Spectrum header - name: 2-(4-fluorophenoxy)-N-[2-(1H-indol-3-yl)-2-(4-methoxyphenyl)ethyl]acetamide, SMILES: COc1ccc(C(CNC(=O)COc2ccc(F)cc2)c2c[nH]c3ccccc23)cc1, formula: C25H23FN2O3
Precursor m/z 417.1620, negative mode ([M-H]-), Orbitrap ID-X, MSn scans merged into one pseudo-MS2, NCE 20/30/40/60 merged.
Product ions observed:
major (30-100%):
110.0407,168.0456 [C11H6NO-],220.0758 [C15H10NO-]
moderate (5-30%):
90.0346,111.0247 [C6H4FO-]
minor (0-5%):
41.0030 [C2HO-],50.0033 [C3N-],91.0186 [C6H3O-],218.0602 [C15H8NO-],417.1596
